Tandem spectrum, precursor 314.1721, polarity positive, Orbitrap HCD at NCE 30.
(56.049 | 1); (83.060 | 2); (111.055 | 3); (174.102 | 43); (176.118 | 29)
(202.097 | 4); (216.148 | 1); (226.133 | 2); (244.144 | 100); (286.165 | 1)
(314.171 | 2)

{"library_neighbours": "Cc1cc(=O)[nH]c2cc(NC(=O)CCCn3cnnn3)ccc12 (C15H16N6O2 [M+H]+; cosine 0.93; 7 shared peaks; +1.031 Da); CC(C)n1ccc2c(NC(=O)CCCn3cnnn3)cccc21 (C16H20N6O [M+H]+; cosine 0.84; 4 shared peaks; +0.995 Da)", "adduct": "[M+H]+", "neutral_mass": "313.1651", "formula": "C15H19N7O", "fragments": "244.144 C14H18N3O+, 176.118 C10H14N3+, 174.102 C10H12N3+", "rdbe": "10", "groups": "amide, benzene ring, imidazole", "smiles": "n1(CCCC(=O)Nc2ccc3nc(C(C)C)[nH]c3c2)cnnn1"}
